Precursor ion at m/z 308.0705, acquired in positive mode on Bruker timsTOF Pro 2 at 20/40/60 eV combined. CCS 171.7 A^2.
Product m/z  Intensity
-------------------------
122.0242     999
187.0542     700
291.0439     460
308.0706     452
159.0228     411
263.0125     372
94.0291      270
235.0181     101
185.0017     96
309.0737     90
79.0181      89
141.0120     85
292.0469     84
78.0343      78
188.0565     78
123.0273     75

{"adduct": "[M+H]+", "neutral_mass": "307.0627", "precursor_ion": "C13H14N3O4S+", "fragments": "291.0439 C13H11N2O4S+, 187.0542 C7H11N2O2S+, 122.0242 C6H4NO2+", "neutral_losses": "H3N (ammonia) to 291.0439", "formula": "C13H13N3O4S", "rdbe": "9", "groups": "ester; amide; pyridine; thiazole", "smiles": "CCOC(=O)c1sc(NC(=O)c2ccc(=O)[nH]c2)nc1C"}
